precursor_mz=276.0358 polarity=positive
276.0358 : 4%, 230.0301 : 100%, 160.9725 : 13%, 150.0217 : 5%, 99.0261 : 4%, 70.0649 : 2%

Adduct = [M+H]+
Formula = C10H13NO4S2
Fragments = 230.0301 C9H12NO2S2+; 160.9725 C5H5O2S2+; 150.0217 C4H8NO3S+; 99.0261 C5H7S+
Smiles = Cc1ccc(S(=O)(=O)N2CCCC2C(=O)O)s1
Instrument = Orbitrap ID-X
Collision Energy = 15% (normalized)
